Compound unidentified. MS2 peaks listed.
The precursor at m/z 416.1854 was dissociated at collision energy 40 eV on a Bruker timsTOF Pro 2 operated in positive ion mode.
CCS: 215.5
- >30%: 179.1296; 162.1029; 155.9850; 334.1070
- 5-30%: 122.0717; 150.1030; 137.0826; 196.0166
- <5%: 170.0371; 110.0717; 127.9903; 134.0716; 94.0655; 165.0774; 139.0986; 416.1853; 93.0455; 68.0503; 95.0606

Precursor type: [M+H]+. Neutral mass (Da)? 415.1775. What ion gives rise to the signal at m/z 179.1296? C9H15N4+. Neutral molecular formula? C21H26ClN5O2. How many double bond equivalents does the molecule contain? 11. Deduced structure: O=C(NCc1nnc(C2CC2)n1C1CC1)c1cnc(OC2CCCCC2)c(Cl)c1.
